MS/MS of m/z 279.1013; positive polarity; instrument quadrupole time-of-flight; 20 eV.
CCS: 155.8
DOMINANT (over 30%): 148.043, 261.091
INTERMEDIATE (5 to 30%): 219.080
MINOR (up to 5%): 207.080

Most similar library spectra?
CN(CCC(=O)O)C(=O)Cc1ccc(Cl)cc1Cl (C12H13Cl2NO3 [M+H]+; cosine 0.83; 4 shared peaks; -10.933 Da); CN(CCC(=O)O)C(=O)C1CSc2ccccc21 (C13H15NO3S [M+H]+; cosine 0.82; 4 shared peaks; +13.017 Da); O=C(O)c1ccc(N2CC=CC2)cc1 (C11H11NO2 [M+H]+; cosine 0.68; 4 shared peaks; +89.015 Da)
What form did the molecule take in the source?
[M+H]+
Which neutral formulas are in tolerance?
C10H18N2O5S (+1.4 ppm), C15H15FO4 (-5.1 ppm), C11H19O6P (+7.5 ppm); 34 CHNOPSFCl formulas within 10 ppm
Identify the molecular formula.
C10H18N2O5S
In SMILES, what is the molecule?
CN(CCC(=O)O)C(=O)C1CCCN1S(C)(=O)=O
